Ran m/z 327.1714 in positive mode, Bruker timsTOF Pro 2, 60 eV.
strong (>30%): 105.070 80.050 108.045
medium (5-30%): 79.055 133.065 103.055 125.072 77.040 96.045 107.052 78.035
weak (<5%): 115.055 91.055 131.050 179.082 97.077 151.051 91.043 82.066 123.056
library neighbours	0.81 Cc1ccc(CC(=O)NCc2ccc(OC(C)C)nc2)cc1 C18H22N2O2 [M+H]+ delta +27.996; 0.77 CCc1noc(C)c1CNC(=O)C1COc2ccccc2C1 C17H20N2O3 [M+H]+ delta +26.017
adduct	[M+H]+
formula	C19H22N2O3
smiles	c12ccccc1CC(C(=O)NCc1ccnc(OCCC)c1)CO2
name	N-[(2-propoxypyridin-4-yl)methyl]-3,4-dihydro-2H-1-benzopyran-3-carboxamide
